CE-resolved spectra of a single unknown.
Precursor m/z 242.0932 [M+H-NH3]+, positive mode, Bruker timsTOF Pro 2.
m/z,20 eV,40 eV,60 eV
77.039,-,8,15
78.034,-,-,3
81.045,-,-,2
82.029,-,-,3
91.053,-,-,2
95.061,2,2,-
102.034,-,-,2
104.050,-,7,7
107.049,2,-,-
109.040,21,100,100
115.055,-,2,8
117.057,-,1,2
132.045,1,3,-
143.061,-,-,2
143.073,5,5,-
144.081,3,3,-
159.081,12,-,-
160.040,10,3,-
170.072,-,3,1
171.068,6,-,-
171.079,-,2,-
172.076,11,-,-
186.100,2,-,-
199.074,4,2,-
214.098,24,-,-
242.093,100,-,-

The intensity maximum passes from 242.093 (C13H12N3O2+) at low energy to 109.040 (C5H5N2O+) at high energy.
Fragment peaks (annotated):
214.098 C12H12N3O+, 160.040 C9H6NO2+, 109.040 C5H5N2O+, 77.039 C6H5+
Q: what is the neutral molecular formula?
C13H14N4O2
Please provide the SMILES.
Cc1ccc(C(N)=O)cc1NC(=O)c1ccnn1C
